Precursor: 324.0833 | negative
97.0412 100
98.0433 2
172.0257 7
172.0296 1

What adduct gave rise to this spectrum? [M-H]-. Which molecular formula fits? C14H19N3O2S2. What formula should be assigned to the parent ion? C14H18N3O2S2-. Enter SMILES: Cc1cc(NC(=O)C(C)SCc2csc(C(C)C)n2)on1. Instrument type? Bruker timsTOF Pro 2. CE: 40 eV. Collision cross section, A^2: 181.2.
